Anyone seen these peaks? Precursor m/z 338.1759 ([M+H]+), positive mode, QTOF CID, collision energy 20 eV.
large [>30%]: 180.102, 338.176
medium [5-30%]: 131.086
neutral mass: 337.1678
formula: C21H23NO3
smiles: CN(CC1COc2ccccc2O1)C(=O)Cc1ccc2c(c1)CCC2
